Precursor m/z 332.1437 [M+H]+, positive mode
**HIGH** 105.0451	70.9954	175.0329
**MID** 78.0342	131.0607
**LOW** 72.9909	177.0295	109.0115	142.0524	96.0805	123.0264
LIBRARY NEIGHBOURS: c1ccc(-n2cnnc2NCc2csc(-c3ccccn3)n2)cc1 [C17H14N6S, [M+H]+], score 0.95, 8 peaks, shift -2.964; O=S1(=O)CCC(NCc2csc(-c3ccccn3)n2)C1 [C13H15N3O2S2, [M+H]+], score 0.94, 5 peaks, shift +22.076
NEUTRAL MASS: 331.1354
FORMULA: C17H21N3O2S
SMILES: COC(=O)CN(Cc1csc(-c2ccccn2)n1)C1CCCC1
INSTRUMENT: Bruker timsTOF Pro 2
COLLISION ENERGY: 60 eV
CCS: 177.5
